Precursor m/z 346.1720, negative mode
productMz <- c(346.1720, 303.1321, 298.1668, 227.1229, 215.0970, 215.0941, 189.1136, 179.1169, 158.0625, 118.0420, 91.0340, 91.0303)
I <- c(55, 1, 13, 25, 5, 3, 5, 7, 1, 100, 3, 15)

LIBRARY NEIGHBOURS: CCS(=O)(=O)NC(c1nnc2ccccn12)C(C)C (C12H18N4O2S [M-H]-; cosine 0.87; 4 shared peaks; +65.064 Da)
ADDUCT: [M-H]-
FORMULA: C17H25N5OS
NEUTRAL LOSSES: CH4S (methanethiol) to 298.1668
SMILES: CSC1CCC(NC(=O)NC(c2nnc3ccccn23)C(C)C)C1
NAME: 1-(2-methyl-1-{[1,2,4]triazolo[4,3-a]pyridin-3-yl}propyl)-3-[3-(methylsulfanyl)cyclopentyl]urea
INSTRUMENT: Bruker timsTOF Pro 2
COLLISION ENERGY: 20/40/60 eV combined
CCS: 187.0
